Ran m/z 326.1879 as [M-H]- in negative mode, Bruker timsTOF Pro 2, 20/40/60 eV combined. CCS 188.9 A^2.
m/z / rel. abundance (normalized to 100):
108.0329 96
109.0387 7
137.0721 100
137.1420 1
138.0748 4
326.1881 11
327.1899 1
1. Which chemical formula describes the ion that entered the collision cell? C19H24N3O2-
2. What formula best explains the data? C19H25N3O2
3. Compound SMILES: CCn1cc(NC(=O)NC(C)(C)CCc2ccccc2)ccc1=O
4. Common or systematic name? 3-(1-ethyl-6-oxo-1,6-dihydropyridin-3-yl)-1-(2-methyl-4-phenylbutan-2-yl)urea
